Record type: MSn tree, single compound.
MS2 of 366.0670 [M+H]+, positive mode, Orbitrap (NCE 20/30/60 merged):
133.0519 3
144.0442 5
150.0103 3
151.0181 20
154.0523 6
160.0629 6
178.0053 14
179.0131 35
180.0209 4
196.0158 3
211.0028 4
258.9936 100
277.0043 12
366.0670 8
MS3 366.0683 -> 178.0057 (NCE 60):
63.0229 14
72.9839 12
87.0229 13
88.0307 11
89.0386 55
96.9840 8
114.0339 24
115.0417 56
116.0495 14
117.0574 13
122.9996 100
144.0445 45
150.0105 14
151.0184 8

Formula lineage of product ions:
C16H17ClN3O3S+ -(C7H12N2O2S)-> C9H5ClNO+
1. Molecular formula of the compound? C16H16ClN3O3S
2. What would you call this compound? BIDD:GT0410
3. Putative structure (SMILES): Cc1ccccc1N1C(=O)c2cc(S(N)(=O)=O)c(Cl)cc2NC1C
